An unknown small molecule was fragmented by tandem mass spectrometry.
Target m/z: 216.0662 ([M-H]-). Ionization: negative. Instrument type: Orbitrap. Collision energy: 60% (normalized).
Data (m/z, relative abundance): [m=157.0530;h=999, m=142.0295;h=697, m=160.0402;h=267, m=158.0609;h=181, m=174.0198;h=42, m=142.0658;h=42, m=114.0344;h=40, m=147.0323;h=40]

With [M-H]- as the ion type, we get M = 216.0662 + 1.0073 = 217.0735.
5 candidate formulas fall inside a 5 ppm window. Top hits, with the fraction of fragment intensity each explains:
C12H11NO3 -1.9 ppm, 100%
C7H12ClN5O +2.0 ppm, 64%
C6H12N5O2P +2.8 ppm, 96%
C12H11NO3 (-1.9 ppm, RDBE 8) gives the best fit to the product ions.
Given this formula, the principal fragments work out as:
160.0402 C9H6NO2-, loss of C3H4O
158.0609 C10H8NO-, loss of C2H2O2
157.0530 C10H7NO-, loss of C2H3O2
142.0658 C10H8N-, loss of C2H2O3
142.0295 C9H4NO-, loss of C3H6O2
Likely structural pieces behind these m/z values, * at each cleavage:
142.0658 *c1ccc2nc(C)cc(*)c2c1
The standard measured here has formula C12H11NO3 and structure COc1ccc2nc(C)cc(C(=O)O)c2c1.
